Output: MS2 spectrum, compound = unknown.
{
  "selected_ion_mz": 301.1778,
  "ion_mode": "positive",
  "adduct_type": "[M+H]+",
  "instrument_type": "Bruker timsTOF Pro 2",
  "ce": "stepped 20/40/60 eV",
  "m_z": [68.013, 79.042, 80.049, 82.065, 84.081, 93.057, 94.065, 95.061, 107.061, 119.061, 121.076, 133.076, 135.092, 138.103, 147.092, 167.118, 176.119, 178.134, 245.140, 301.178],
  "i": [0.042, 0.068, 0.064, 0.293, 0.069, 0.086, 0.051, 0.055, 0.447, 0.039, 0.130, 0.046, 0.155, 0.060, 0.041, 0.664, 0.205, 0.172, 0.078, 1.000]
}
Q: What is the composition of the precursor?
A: C15H21N6O+
Q: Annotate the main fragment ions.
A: 178.134 C10H16N3+; 176.119 C10H14N3+; 135.092 C8H11N2+; 107.061 C6H7N2+; 82.065 C5H8N+
Q: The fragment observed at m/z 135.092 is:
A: C8H11N2+
Q: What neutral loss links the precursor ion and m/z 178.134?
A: C5H5N3O
Q: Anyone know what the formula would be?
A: C15H20N6O
Q: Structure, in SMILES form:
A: CCn1cc(C(=O)N2CCN(c3ccncc3)CC2C)nn1
